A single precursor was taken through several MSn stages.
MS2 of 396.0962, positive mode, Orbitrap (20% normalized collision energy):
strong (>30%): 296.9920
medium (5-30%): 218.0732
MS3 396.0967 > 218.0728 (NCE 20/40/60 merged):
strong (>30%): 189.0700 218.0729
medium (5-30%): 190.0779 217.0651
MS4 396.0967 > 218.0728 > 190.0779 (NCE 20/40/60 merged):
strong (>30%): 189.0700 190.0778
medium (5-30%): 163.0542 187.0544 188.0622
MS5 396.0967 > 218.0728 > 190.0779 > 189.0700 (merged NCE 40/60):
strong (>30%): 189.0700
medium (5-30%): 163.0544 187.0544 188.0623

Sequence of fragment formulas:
C22H23BrNO+ -(C6H13BrN)-> C16H10O+ -(CO)-> C15H10+ -(H)-> C15H9+
1. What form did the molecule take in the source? [M+H]+
2. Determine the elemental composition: C22H22BrNO
3. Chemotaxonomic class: Indanes / Indanones
4. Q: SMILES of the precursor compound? O=C1C(=Cc2ccccc2)C(NC2CCCCC2)c2cc(Br)ccc21
